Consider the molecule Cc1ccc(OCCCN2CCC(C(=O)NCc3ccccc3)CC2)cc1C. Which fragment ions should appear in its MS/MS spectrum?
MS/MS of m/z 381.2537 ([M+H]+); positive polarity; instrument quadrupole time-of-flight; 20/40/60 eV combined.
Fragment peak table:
m=91.0548 i=23 (C7H7+)
m=96.0814 i=10 (C6H10N+)
m=98.0971 i=18 (C6H12N+)
m=124.1128 i=5 (C8H14N+)
m=126.0921 i=38 (C7H12NO+)
m=135.0812 i=8 (C9H11O+)
m=152.1076 i=6 (C9H14NO+)
m=163.1123 i=5 (C11H15O+)
m=231.1495 i=17 (C14H19N2O+)
m=259.1804 i=5 (C16H23N2O+)
m=274.1803 i=24 (C17H24NO2+)
m=381.2544 i=100 (C24H33N2O2+)
